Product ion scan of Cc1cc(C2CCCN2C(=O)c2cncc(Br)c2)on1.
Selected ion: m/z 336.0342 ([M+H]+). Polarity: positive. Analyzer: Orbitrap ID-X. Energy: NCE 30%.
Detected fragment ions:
m/z = 183.9393, 136.0757, 252.9973, 336.0343, 108.0807, 185.9550, 135.0918, 151.0866, 295.0079, 173.9550, 196.9710, 70.0651, 155.9445
RA = 100, 46, 14, 8, 8, 7, 5, 5, 5, 3, 3, 2, 2
